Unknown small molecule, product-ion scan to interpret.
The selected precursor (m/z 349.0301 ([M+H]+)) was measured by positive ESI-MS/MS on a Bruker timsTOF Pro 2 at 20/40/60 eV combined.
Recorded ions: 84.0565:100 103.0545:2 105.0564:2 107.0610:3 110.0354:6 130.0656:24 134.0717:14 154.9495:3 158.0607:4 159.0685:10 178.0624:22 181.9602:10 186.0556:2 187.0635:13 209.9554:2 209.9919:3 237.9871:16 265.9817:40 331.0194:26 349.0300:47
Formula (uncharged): C14H13BrN4O2
Identify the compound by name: 1-(2-bromophenyl)-2-oxo-N-(1H-pyrazol-3-yl)pyrrolidine-3-carboxamide
Structure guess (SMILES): O=C(Nc1cc[nH]n1)C1CCN(c2ccccc2Br)C1=O
